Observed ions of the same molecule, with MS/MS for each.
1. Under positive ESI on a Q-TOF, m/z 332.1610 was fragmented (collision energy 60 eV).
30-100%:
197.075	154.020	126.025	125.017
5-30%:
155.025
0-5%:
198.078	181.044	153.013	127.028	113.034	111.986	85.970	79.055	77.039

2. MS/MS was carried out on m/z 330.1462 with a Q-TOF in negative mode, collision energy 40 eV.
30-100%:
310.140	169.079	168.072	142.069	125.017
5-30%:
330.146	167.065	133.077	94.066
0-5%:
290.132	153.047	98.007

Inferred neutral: 331.1537 from 332.1610 as [M+H]+, 331.1535 from 330.1462 as [M-H]-
Which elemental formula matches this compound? C15H23F2N3OS
Which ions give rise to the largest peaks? from the [M+H]+ precursor, 197.075 C9H13N2OS+, 126.025 C5H6N2S+, 125.017 C5H5N2S+
Canonical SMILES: Cc1nc(CC(C)C)c(NC(=O)N2CCCC(F)(F)CC2)s1
